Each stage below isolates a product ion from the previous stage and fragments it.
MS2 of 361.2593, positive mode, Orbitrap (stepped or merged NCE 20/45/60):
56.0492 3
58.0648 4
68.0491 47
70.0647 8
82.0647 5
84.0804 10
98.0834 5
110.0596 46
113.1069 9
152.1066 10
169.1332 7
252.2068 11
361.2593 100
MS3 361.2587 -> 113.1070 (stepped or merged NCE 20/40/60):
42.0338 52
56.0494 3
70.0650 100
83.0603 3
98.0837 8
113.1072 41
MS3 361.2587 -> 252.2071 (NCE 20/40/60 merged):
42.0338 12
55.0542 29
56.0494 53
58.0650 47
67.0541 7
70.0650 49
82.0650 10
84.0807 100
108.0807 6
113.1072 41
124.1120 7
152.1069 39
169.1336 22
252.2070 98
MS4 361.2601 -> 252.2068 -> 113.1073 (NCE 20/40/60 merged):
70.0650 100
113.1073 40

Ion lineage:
C20H33N4O2+ -(C14H20N2O2)-> C6H13N2+
C20H33N4O2+ -(C6H7NO)-> C14H26N3O+ -(C8H13NO)-> C6H13N2+
adduct	[M+H]+
formula	C20H32N4O2
smiles	O(CC#CCN1CCN(C)CC1)C1CCN(Cc2c(C)noc2C)CC1
